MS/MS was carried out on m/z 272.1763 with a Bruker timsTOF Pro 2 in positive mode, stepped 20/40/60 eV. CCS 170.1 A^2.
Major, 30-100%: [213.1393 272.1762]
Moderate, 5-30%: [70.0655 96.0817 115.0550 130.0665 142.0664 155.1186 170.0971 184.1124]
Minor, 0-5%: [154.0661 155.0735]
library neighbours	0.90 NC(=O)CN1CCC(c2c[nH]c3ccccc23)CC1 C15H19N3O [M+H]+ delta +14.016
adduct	[M+H]+
neutral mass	271.1685
formula	C16H21N3O
rdbe	8
smiles	CNC(=O)CN1CCC(c2c[nH]c3ccccc23)CC1
